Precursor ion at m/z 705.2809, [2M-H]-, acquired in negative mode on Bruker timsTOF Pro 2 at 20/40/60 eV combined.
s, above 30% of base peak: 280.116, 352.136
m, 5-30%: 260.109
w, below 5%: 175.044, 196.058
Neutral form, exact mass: 353.1439
Predicted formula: C18H21F2NO4
Deduced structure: O=C(O)CCN(CC1CCCO1)C(=O)C1CC1c1c(F)cccc1F
